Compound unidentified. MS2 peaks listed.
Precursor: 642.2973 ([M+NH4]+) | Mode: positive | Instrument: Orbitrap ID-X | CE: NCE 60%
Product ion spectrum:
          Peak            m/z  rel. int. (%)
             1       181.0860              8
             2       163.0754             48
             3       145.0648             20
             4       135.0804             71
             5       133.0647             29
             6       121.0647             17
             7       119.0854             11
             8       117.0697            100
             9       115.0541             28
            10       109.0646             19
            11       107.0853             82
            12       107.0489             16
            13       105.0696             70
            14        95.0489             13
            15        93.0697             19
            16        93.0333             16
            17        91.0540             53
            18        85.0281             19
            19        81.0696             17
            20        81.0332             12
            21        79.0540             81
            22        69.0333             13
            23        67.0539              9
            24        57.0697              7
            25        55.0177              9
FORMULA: C27H44O16
CLASS: Prenol lipids / Terpene glycosides
SMILES: OC1C(OCC2=COC(OC(=O)CC(C)C)C3C2CC(O)C3CO)OC(COC2OC(CO)C(O)C(O)C2O)C(O)C1O
NAME: Kanokoside D
